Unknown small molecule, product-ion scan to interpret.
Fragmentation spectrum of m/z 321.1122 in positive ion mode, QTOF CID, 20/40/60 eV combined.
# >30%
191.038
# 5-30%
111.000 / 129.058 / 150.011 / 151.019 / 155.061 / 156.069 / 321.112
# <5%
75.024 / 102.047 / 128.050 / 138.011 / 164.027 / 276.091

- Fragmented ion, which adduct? [M+H]+
- Based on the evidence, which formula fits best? C15H17ClN4O2
- Functional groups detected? amide, tertiary amine, benzene ring, morpholine, pyrazole, aryl chloride
- Putative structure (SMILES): NC(=O)C1CN(Cc2ccn(-c3ccc(Cl)cc3)n2)CCO1
